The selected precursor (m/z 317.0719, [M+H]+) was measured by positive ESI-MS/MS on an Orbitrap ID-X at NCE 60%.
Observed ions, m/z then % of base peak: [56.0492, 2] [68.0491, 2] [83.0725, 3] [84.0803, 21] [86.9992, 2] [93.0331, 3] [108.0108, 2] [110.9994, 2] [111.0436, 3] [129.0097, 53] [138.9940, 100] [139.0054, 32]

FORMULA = C13H17ClN2O3S
SMILES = O=S(C)(=O)N1CCCC(NC(=O)c2cccc(Cl)c2)C1
